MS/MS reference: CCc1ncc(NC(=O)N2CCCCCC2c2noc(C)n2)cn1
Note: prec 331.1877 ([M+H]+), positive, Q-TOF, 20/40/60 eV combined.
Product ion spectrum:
<pre>
331.188 24%,
208.109 12%,
182.129 23%,
166.098 7%,
150.067 100%,
135.043 12%,
122.072 4%,
98.097 30%,
95.061 6%,
80.038 2%
</pre>
